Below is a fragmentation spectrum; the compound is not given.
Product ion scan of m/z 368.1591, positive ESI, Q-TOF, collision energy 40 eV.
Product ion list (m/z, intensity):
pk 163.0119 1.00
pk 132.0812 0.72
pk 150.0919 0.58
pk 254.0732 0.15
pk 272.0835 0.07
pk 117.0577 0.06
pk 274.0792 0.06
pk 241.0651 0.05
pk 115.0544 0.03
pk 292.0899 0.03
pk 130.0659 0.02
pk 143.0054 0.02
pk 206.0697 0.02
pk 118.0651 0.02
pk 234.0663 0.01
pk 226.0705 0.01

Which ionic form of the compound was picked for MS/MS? [M+H]+. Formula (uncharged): C18H20F3N3O2. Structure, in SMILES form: CC(C)(C)n1ncc(C(=O)N2CC(CO)c3ccccc32)c1C(F)(F)F.
